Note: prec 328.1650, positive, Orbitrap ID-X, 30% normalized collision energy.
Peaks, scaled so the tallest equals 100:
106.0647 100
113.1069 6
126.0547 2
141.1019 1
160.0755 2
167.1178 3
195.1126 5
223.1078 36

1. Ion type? [M+H]+
2. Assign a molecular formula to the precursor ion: C18H22N3O3+
3. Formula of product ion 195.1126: C10H15N2O2+
4. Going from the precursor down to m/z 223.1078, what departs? C7H7N
5. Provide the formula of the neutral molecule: C18H21N3O3
6. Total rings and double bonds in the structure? 10
7. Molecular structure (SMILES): c1(N2CC(C(=O)N3CCN(C4CC4)C(=O)C3)CC2=O)ccccc1
